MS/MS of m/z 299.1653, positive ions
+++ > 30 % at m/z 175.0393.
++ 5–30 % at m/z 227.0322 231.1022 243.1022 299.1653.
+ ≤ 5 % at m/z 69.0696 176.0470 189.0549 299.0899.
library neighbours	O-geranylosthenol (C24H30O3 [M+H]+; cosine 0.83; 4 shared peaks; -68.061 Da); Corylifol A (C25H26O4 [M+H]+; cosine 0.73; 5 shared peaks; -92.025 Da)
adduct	[M+H]+
formula	C19H22O3
fragments	243.1022 C15H15O3+, 231.1022 C14H15O3+, 175.0393 C10H7O3+
rdbe	9
groups	phenol, benzene ring, prenyl
smiles	CC(C)=CCCC(C)=CCc1cc2ccc(=O)oc2cc1O
name	Ostruthin
instrument	Orbitrap ID-X
collision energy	30% (normalized)
